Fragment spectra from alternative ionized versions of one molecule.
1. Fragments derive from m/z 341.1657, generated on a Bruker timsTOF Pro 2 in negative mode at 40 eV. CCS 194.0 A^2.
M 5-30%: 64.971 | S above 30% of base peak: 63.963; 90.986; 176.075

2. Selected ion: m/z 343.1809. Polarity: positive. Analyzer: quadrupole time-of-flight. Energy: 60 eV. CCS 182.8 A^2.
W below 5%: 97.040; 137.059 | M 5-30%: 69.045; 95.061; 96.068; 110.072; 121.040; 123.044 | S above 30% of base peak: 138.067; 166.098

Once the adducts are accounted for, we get 342.1730 from 341.1657 as [M-H]-, 342.1736 from 343.1809 as [M+H]+.
1. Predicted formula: C15H26N4O3S
2. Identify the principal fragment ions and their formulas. from the [M+H]+ precursor, 166.098 C8H12N3O+, 138.067 C6H8N3O+, 121.040 C6H5N2O+, 95.061 C5H7N2+, 69.045 C3H5N2+
3. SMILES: CCn1nc(C)c(NC(=O)N2CCC(C)(C)S(=O)(=O)CC2)c1C
